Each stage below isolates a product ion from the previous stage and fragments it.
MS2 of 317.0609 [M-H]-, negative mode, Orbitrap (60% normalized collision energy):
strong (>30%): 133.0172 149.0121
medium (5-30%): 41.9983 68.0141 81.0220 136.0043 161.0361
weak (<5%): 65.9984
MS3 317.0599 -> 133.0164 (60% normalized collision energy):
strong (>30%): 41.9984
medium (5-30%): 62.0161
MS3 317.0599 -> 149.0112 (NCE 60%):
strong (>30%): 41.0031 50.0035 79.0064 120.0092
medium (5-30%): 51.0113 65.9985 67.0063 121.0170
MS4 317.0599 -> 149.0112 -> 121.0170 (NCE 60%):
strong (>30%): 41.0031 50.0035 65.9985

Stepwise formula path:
C15H13N2O4S- -(C8H10NO2S)-> C7H3NO2-
formula: C15H14N2O4S
smiles: CN(Cc1ccccc1)S(=O)(=O)c1ccc2[nH]c(=O)oc2c1
